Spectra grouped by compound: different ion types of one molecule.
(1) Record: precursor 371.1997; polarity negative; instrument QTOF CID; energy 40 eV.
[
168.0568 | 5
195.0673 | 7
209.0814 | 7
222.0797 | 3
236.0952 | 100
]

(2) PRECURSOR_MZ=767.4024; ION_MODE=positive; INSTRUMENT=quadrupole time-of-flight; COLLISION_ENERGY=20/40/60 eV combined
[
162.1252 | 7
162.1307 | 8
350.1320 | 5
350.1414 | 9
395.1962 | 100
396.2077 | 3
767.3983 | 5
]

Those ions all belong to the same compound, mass 372.2070 from 371.1997 as [M-H]-; 372.2066 from 767.4024 as [2M+Na]+.
{"formula": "C22H24N6", "fragments": "from the [2M+Na]+ precursor, 395.1962 C22H24N6Na+", "smiles": "n1cnn2c(NC(C)C(c3ccccc3)N(C)C)cc(-c3ccccc3)nc12"}
